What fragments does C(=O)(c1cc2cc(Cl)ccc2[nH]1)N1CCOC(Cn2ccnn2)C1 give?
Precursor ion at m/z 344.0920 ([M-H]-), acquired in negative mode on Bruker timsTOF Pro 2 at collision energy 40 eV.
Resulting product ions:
150.011:100 149.003:7 194.002:5 233.049:5 215.038:5 219.033:5 68.026:4 176.998:3 205.017:2
